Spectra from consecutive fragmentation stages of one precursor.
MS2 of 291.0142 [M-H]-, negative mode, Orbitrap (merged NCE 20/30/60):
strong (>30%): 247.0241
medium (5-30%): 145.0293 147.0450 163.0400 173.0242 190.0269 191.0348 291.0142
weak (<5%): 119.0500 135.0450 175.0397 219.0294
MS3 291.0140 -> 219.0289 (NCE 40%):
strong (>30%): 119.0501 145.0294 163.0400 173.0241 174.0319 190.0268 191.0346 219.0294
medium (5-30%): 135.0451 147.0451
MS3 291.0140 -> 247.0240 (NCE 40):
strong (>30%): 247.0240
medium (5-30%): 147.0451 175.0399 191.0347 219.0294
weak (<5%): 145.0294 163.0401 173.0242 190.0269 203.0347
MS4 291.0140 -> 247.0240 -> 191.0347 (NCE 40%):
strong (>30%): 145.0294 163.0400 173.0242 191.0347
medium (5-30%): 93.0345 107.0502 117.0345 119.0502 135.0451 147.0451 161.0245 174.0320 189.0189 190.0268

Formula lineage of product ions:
C13H7O8- -(C2O3)-> C11H7O5-
C13H7O8- -(CO2)-> C12H7O6- -(C2O2)-> C10H7O4-
FORMULA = C13H8O8
CLASS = Phenylpropanoids and polyketides / Isocoumarins and derivatives
SMILES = O=C1CC(C(=O)O)c2c1oc(=O)c1cc(O)c(O)c(O)c21
NAME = (1S)-7,8,9-trihydroxy-3,5-dioxo-1,2-dihydrocyclopenta[c]isochromene-1-carboxylic acid
